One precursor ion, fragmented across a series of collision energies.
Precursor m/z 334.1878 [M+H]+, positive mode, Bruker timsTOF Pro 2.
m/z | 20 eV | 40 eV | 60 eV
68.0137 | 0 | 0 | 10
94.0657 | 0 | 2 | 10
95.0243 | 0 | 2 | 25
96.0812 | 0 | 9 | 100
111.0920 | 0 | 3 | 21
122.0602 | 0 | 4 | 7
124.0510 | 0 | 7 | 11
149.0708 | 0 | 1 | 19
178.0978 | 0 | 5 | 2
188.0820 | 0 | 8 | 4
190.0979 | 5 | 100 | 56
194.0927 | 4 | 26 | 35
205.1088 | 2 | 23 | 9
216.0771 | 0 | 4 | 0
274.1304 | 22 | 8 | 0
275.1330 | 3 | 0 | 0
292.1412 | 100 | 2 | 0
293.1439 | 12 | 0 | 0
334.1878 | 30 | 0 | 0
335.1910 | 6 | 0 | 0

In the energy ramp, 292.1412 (C13H18N5O3+) starts as the base peak and 96.0812 (C6H10N+) ends as it.
List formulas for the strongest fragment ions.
292.1412 C13H18N5O3+; 274.1304 C13H16N5O2+; 194.0927 C9H12N3O2+; 190.0979 C10H12N3O+; 149.0708 C8H9N2O+; 124.0510 C5H6N3O+; 111.0920 C6H11N2+; 96.0812 C6H10N+
Formula:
C16H23N5O3
Any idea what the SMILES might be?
Cc1noc(CC2(O)CCCN(c3cc(OC(C)C)ncn3)C2)n1
